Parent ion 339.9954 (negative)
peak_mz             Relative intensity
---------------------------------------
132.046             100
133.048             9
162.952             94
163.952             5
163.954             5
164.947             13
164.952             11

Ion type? [M-H]-. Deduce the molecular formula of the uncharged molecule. C15H10Cl2FNO3. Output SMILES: O=C(O)Cc1ccccc1NC(=O)c1cc(F)c(Cl)cc1Cl. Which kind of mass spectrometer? Bruker timsTOF Pro 2. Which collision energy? 40 eV. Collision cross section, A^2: 172.8.
